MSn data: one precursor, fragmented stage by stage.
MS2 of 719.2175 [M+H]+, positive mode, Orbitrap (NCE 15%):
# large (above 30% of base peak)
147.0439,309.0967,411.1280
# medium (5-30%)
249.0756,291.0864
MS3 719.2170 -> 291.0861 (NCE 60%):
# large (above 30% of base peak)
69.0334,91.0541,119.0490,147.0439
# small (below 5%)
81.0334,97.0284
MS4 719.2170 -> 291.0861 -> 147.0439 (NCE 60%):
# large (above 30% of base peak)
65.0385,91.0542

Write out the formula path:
C34H39O17+ -(C19H24O11)-> C15H15O6+ -(C6H8O4)-> C9H7O2+
- Write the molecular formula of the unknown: C34H38O17
- Chemotaxonomic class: Organic oxygen compounds / Organooxygen compounds
- Structure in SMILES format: COc1cc(-c2c(C)cc(OC3OC(CO)C(O)C(O)C3O)cc2OC2OC(CO)C(O)C(O)C2OC(=O)C=Cc2ccc(O)cc2)oc(=O)c1
- Exam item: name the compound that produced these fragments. Aloenin B
